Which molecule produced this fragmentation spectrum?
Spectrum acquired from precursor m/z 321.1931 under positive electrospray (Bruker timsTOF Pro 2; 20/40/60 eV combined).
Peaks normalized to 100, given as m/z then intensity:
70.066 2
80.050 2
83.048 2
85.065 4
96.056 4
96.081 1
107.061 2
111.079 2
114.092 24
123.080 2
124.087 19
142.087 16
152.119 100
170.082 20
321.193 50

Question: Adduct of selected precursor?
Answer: [M+H]+
Question: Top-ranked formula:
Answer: C16H24N4O3
Question: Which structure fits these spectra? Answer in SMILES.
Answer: CCn1nc(NC(=O)CN2CCCCC(O)C2=O)cc1C1CC1
Question: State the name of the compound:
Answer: N-(5-cyclopropyl-1-ethyl-1H-pyrazol-3-yl)-2-(3-hydroxy-2-oxoazepan-1-yl)acetamide
